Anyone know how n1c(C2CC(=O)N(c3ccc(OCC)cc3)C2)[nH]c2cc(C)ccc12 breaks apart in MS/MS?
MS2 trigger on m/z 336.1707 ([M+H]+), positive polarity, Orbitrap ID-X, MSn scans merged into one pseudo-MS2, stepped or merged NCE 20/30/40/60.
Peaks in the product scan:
# peak_mz | RA
187.0865 | 100
150.0912 | 96
122.0599 | 80
145.0759 | 74
94.0412 | 53
336.1704 | 33
65.0385 | 28
118.0650 | 17
159.0916 | 16
91.0541 | 12
95.0490 | 11
66.0463 | 8
106.0651 | 7
77.0385 | 7
79.0542 | 6
51.0229 | 4
67.0541 | 2
93.0572 | 2
67.0416 | 2
